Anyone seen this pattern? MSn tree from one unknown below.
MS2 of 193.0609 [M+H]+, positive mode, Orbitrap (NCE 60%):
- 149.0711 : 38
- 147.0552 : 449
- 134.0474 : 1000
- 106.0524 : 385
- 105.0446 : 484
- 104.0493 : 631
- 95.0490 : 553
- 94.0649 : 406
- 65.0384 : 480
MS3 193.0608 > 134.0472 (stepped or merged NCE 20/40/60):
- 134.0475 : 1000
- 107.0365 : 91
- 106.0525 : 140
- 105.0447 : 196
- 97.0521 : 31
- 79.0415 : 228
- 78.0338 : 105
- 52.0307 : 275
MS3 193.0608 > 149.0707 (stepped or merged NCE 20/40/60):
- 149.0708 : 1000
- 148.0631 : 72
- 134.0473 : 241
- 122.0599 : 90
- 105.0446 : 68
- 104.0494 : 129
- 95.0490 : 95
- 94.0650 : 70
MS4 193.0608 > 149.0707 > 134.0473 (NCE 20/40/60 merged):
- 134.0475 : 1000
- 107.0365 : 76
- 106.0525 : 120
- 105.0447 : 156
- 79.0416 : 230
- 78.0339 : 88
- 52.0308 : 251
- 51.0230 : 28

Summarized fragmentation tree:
C9H9N2O3+ -(C2H3O2)-> C7H6N2O+
C9H9N2O3+ -(CO2)-> C8H9N2O+ -(CH3)-> C7H6N2O+
Which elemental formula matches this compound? C9H8N2O3. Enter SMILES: c1c(C(=O)O)cc(O)c2c1cnn2C. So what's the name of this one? 7-hydroxy-1-methyl-1H-indazole-5-carboxylic acid.
